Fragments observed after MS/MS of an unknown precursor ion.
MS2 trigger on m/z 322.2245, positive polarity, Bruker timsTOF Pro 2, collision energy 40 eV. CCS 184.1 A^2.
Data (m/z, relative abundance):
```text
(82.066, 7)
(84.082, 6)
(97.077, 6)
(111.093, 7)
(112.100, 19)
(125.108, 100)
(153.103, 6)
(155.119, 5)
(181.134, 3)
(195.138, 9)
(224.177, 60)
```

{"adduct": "[M+H]+", "neutral_mass": "321.2165", "precursor_ion": "C16H28N5O2+", "fragments": "224.177 C12H22N3O+; 125.108 C7H13N2+; 112.100 C6H12N2+; 111.093 C6H11N2+; 82.066 C5H8N+", "formula": "C16H27N5O2", "rdbe": "6", "groups": "amide; tertiary amine; piperazine; pyrrolidine", "smiles": "C(=O)(CN1CCN(C(C)c2nnc(CC)o2)CC1)N1CCCC1", "name": "2-{4-[1-(5-ethyl-1,3,4-oxadiazol-2-yl)ethyl]piperazin-1-yl}-1-(pyrrolidin-1-yl)ethan-1-one"}
